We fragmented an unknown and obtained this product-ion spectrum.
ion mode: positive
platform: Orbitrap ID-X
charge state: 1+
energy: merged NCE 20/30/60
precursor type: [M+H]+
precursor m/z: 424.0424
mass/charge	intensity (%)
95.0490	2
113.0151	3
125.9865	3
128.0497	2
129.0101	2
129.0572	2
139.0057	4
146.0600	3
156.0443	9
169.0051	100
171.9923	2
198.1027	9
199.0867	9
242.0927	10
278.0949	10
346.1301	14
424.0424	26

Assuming [M+H]+, what neutral mass results? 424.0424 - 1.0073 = 423.0351 Da.
Elemental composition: C18H19BrClN3O2, +0.5 ppm, RDBE 10.
Fragment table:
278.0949 C15H17ClNO2+, loss of C3H3BrN2
169.0051 C8H6ClO2+, loss of C10H14BrN3
125.9865 C6H3ClO+, loss of C12H17BrN3O
Each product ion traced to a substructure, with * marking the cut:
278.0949 *C1CC2CCC(C1)N2C(=O)c1cc(Cl)ccc1OC
169.0051 *C(=O)c1cc(Cl)ccc1OC
125.9865 *Oc1ccc(Cl)cc1*
We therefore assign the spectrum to Clc1ccc(OC)c(C(=O)N2C3CCC2CC(n2cc(Br)cn2)C3)c1, a compound of formula C18H19BrClN3O2.
